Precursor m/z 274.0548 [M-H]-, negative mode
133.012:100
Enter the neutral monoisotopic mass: 275.0616. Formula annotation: C14H13NO3S. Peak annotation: 133.012 C8H5S-. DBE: 9. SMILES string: O=C(O)C1CCN(C(=O)c2cc3ccccc3s2)C1. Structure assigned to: 1-(1-benzothiophene-2-carbonyl)pyrrolidine-3-carboxylic acid. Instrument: Bruker timsTOF Pro 2. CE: 40 eV. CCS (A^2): 169.7.
